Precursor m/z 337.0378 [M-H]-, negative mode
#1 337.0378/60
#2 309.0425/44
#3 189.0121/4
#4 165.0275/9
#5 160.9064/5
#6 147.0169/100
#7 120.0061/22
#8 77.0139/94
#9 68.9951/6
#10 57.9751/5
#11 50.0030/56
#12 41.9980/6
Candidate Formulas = C14H9F3N4OS (+0.5 ppm), C12H12ClN6O2P (+0.9 ppm), C11H16ClFN4OS2 (+3.7 ppm), C11H11ClN8OS (-4.2 ppm), C12H16Cl2N2O5 (+4.3 ppm); 60 CHNOPSFCl formulas within 5 ppm
Formula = C14H9F3N4OS
Precursor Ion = C14H8F3N4OS-
Diagnostic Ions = 41.9980 = cyanate
Smiles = Cc1cccc2sc(NC(=O)c3nccc(C(F)(F)F)n3)nc12
Instrument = Orbitrap ID-X
Collision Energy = NCE 45%
